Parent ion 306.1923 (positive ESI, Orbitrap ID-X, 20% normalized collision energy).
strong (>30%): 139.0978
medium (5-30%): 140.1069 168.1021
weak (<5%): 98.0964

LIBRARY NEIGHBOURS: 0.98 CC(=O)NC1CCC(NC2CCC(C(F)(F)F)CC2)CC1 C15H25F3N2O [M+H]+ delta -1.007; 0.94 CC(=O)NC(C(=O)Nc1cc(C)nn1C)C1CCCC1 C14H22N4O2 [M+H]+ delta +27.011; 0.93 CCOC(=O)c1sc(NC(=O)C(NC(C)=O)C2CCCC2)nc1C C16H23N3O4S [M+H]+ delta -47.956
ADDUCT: [M+H]+
FORMULA: C15H23N5O2
FRAGMENTS: 168.1021 C9H14NO2+, 140.1069 C8H14NO+, 139.0978 C6H11N4+
SMILES: CC(=O)NC1(C(=O)N2CCC(c3ncn[nH]3)C2)CCCCC1
